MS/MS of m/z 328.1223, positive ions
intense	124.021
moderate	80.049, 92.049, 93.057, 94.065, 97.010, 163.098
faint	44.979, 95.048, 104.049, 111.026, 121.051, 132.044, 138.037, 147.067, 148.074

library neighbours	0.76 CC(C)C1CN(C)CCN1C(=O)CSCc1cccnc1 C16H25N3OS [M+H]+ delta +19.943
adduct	[M+H]+
neutral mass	327.1154
formula	C16H17N5OS
fragments	163.098 C8H11N4+, 138.037 C7H8NS+, 104.049 C7H6N+, 94.065 C6H8N+, 93.057 C6H7N+, 92.049 C6H6N+
smiles	CC(C)c1nnc2ccc(SCC(=O)Nc3ccccc3)nn12
instrument	Orbitrap ID-X
collision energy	NCE 60%
